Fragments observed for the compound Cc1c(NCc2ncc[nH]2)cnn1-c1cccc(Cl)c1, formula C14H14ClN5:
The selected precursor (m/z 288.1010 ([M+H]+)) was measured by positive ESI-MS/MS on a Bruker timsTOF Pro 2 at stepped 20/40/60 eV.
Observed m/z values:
strong (>30%): 81.0449 [C4H5N2+] 208.0640 [C10H11ClN3+]
medium (5-30%): 69.0451 [C3H5N2+] 110.9998 [C6H4Cl+] 143.0607 [C9H7N2+] 145.0765 152.0263 156.0684 [C10H8N2+] 164.0265 191.0370 [C10H8ClN2+] 220.0636 [C11H11ClN3+] 288.1016 [C14H15ClN5+]
weak (<5%): 155.0608 [C10H7N2+]
